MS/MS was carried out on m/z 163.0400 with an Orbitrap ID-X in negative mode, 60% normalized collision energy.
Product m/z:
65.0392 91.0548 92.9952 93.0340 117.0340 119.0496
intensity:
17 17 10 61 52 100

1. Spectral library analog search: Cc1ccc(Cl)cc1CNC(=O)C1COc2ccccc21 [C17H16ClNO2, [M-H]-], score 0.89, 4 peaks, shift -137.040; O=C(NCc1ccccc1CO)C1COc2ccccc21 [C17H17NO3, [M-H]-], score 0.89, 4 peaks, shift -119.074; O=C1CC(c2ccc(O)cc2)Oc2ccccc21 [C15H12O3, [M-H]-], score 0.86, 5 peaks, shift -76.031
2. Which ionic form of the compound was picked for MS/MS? [M-H]-
3. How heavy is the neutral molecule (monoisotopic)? 164.0473
4. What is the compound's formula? C9H8O3
5. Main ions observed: 119.0496 C8H7O-, 117.0340 C8H5O-, 93.0340 C6H5O-, 91.0548 C7H7-, 65.0392 C5H5-
6. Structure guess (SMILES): O=C(O)C1Cc2ccccc2O1
